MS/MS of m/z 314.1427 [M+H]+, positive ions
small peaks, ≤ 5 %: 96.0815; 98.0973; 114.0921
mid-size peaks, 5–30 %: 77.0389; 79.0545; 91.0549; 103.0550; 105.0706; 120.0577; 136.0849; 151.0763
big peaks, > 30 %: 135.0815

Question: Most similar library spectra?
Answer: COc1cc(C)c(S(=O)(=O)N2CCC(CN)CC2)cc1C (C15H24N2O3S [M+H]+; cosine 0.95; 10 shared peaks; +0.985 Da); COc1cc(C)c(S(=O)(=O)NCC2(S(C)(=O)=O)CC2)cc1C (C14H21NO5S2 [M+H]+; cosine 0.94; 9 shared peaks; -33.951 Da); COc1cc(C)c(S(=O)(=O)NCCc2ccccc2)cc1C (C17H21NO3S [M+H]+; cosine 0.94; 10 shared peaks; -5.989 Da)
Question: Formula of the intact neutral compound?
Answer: C15H23NO4S
Question: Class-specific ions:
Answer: 77.0389 = phenyl
Question: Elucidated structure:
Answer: COc1cc(C)c(S(=O)(=O)N2CC(C)C(CO)C2)cc1C
Question: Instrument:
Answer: Bruker timsTOF Pro 2
Question: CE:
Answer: 40 eV
Question: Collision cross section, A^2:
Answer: 170.2
